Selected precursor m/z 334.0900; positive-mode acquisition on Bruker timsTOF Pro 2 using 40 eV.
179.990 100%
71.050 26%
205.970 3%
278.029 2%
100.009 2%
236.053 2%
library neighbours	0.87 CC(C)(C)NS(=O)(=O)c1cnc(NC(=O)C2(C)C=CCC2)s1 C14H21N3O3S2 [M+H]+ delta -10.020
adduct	[M+H]+
candidate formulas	C12H23Cl2FNO2P (-0.1 ppm), C12H19N3O4S2 (+3.1 ppm), C17H17Cl2N3 (+8.3 ppm); 78 CHNOPSFCl formulas within 10 ppm
formula	C12H19N3O4S2
fragments	71.050 C4H7O+
smiles	CC(C)(C)NS(=O)(=O)c1cnc(NC(=O)C2CCCO2)s1
name	(2R)-N-[5-(tert-butylsulfamoyl)-1,3-thiazol-2-yl]oxolane-2-carboxamide
